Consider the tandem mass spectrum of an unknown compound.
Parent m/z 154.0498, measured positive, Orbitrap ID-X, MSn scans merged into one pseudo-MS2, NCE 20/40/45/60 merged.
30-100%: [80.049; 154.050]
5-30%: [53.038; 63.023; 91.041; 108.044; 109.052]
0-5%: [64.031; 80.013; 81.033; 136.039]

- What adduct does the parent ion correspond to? [M+H]+
- Write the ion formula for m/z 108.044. C6H6NO+
- Suggest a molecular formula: C7H7NO3
- SMILES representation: O=C(O)Cc1ccc(=O)[nH]c1
